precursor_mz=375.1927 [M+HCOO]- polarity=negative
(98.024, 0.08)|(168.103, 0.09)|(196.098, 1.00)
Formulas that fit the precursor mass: C19H26N2O3 (+0.5 ppm), C19H29ClF2 (+5.8 ppm), C19H26F4 (-7.8 ppm); 25 CHNOPSFCl formulas within 10 ppm. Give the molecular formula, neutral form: C19H26N2O3. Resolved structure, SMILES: CCc1ccccc1N1CC(C(=O)NC(C)C2CCCO2)CC1=O. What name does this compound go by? 1-(2-ethylphenyl)-5-oxo-N-[1-(oxolan-2-yl)ethyl]pyrrolidine-3-carboxamide. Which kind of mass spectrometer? Bruker timsTOF Pro 2. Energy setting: 40 eV. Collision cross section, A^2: 195.9.
